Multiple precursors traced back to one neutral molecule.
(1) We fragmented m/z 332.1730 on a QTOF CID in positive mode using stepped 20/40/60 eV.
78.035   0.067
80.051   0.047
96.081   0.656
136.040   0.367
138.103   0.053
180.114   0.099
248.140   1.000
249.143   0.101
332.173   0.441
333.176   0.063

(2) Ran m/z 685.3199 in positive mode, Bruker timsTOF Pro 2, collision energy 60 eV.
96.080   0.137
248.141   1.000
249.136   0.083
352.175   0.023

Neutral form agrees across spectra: 331.1657 from 332.1730 as [M+H]+, 331.1653 from 685.3199 as [2M+Na]+.
From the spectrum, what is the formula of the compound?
C16H21N5O3
Major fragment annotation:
from the [M+H]+ precursor, 248.140 C13H18N3O2+; 180.114 C9H14N3O+; 136.040 C7H6NO2+; 96.081 C6H10N+; 78.035 C5H4N+
Please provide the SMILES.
COc1ncccc1C(=O)NC1CCCN(Cc2noc(C)n2)C1
